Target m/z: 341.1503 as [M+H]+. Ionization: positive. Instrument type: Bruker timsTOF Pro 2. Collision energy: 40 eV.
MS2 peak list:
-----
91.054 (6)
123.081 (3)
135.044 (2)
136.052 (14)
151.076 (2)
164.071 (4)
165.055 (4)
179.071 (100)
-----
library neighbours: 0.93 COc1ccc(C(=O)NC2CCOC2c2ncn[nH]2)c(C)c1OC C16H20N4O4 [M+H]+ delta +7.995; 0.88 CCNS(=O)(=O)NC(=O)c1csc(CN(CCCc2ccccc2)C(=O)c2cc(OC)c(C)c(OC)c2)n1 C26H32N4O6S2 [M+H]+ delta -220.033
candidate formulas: C19H20N2O4 (+2.1 ppm), C14H20F4N2O3 (+5.9 ppm), C12H25N2O7P (+9.1 ppm); 61 CHNOPSFCl formulas within 10 ppm
formula: C19H20N2O4
fragments: 179.071 C10H11O3+, 165.055 C9H9O3+, 164.071 C9H10NO2+, 136.052 C8H8O2+, 91.054 C7H7+
diagnostic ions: 135.044 = methylenedioxybenzyl or methoxybenzoyl; 91.054 = benzyl/tropylium
groups: amide, lactam, methoxy, benzene ring
smiles: COc1ccc(C(=O)Nc2ccc3c(c2)CCNC3=O)c(C)c1OC
name: 3,4-dimethoxy-2-methyl-N-(1-oxo-1,2,3,4-tetrahydroisoquinolin-6-yl)benzamide
